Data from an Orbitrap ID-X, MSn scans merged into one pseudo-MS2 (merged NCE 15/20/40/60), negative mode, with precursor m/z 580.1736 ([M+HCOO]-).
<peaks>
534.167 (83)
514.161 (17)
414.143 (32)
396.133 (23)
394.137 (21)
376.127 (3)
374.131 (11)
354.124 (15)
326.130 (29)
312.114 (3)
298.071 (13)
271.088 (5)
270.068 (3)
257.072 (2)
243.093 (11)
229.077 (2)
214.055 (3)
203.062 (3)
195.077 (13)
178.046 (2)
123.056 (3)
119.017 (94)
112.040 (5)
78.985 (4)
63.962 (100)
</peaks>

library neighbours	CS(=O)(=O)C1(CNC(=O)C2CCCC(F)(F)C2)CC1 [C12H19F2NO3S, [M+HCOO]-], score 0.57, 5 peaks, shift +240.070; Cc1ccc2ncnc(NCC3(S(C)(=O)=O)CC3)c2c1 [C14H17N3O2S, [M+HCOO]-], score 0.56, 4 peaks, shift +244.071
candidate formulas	C22H34ClN3O8S (-0.2 ppm), C23H29F4N3O5S (-1.9 ppm), C29H22FN7O3 (-2.7 ppm), C28H29ClF3NO4 (+3.1 ppm), C21H31F2N5O5S2 (+3.6 ppm); 227 CHNOPSFCl formulas within 5 ppm
formula	C23H29F4N3O5S
fragments	534.167 C23H28F4N3O5S-, 119.017 C4H7O2S-, 112.040 C5H6NO2-, 78.985 CH3O2S-, 63.962 O2S-
smiles	CCC(NC(=O)C(CS(=O)(=O)CC1CC1)NC(c1ccc(F)cc1)C(F)(F)F)C(=O)C(=O)NC1CC1
